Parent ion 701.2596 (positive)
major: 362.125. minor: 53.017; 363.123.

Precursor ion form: [2M+Na]+. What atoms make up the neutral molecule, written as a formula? C16H22ClN3O3. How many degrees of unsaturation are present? 7. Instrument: Bruker timsTOF Pro 2. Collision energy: 20 eV. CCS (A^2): 240.2.
